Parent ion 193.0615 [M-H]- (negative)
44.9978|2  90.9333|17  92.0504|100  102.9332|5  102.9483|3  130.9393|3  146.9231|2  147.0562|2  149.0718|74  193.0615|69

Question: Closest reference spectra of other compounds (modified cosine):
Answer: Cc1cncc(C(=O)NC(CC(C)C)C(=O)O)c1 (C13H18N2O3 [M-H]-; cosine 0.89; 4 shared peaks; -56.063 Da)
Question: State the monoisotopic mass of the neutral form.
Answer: 194.0691
Question: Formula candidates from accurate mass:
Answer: C7H12F2N2S (-0.8 ppm), C9H10N2O3 (-1.9 ppm)
Question: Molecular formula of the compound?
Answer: C9H10N2O3
Question: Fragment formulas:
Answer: 149.0718 C8H9N2O-, 92.0504 C6H6N-
Question: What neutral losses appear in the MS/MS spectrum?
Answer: CO2 (carbon dioxide) to 149.0718
Question: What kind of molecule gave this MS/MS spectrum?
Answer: Benzoic acids and derivatives
Question: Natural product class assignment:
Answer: Amino acids and Peptides > Small peptides
Question: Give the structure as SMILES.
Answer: Nc1ccc(C(=O)NCC(=O)O)cc1
Question: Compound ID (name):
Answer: 4-Aminohippuric acid
Question: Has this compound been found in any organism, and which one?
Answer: Daphnia magna
Question: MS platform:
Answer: Orbitrap ID-X, MSn scans merged into one pseudo-MS2
Question: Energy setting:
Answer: NCE 20/30/40/60 merged
